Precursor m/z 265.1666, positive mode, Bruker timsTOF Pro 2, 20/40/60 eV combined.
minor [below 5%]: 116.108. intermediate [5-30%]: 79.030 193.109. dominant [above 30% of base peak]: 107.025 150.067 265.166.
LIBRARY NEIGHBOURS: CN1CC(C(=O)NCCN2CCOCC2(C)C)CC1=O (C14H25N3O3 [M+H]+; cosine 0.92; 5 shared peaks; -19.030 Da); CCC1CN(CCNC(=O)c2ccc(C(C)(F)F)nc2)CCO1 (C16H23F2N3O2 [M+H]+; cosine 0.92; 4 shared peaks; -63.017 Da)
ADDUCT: [M+H]+
NEUTRAL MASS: 264.1586
CANDIDATE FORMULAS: C10H21FN4O3 (-1.7 ppm), C13H20N4O2 (+2.6 ppm), C12H25ClN2O2 (-4.3 ppm), C8H21ClN8 (+5.9 ppm); 7 CHNOPSFCl formulas within 10 ppm
FORMULA: C13H20N4O2
FRAGMENTS: 193.109 C9H13N4O+, 150.067 C7H8N3O+, 116.108 C6H14NO+, 107.025 C5H3N2O+, 79.030 C4H3N2+
SMILES: CC1(C)COCCN1CCNC(=O)c1cncnc1
